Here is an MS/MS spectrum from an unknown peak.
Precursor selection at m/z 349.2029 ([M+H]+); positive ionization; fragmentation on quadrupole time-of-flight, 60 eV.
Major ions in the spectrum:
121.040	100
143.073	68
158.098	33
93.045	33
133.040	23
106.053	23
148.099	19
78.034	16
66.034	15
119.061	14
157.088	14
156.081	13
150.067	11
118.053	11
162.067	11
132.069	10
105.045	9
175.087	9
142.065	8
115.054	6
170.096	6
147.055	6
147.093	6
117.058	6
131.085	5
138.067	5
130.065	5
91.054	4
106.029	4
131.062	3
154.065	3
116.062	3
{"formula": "C21H24N4O", "smiles": "Cc1cccc2[nH]cc(CCNC(=O)c3ccc(NCC4CC4)nc3)c12"}
